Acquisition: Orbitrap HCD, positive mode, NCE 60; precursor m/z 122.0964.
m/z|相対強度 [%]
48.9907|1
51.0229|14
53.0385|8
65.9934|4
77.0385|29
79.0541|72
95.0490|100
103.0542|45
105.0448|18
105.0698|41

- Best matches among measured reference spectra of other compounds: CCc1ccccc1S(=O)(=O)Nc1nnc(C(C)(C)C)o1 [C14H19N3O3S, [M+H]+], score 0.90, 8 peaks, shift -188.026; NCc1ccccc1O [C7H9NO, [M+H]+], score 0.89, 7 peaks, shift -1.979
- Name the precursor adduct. [M+H]+
- Formula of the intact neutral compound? C8H11N
- Write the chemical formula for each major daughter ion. 105.0698 C8H9+; 79.0541 C6H7+; 77.0385 C6H5+
- NP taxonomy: Alkaloids / Tyrosine alkaloids / Phenylethylamines
- What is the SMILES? NCCc1ccccc1
- Exam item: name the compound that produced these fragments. Phenethylamine
